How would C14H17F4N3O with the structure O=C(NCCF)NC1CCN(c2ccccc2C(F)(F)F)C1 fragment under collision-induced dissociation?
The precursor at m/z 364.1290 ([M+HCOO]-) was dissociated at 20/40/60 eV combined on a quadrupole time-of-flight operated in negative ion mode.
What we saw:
160.0386 3
254.0903 9
271.1067 4
298.1173 100
318.1226 15
364.1279 12
Ion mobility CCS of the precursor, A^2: 178.1
